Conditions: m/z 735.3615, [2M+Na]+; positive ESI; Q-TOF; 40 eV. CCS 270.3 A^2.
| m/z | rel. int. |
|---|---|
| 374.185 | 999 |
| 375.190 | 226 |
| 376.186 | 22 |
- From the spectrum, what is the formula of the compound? C19H24N4O3
